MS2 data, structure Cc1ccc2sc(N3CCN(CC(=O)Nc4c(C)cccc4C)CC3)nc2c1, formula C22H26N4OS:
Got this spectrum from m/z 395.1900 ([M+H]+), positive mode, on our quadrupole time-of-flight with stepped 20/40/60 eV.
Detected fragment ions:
80.0509  4, 82.0665  9, 123.0273  3, 150.0371  5, 164.0540  6, 165.0492  19, 177.0495  4, 191.0647  49, 203.0648  4, 217.0807  8, 246.1071  31, 395.1922  100
CCS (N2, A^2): 202.4
